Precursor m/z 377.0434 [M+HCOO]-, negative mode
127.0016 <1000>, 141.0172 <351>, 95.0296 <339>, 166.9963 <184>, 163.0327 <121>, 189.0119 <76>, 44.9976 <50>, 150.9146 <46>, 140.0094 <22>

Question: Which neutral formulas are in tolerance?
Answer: C16H13FN2OS2 (-0.4 ppm), C8H14F5O6P (+1.1 ppm), C9H13N6O4PS (-1.4 ppm), C11H8N8O3S (+3.6 ppm); 56 CHNOPSFCl formulas within 5 ppm
Question: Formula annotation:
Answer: C16H13FN2OS2
Question: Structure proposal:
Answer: Cc1nc2cc(NC(=O)CSc3ccc(F)cc3)ccc2s1
Question: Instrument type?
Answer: Orbitrap ID-X
Question: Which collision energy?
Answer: NCE 60%
